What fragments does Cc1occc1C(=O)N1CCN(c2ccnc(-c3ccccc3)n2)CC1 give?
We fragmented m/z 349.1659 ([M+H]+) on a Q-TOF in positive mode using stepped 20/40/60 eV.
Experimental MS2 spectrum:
abundant (above 30% of base peak): [349.167,109.029]
less abundant (5-30%): [198.103,178.087]
low abundance (below 5%): [241.145,155.061,135.045,107.050,70.065]
Ion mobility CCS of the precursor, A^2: 188.1
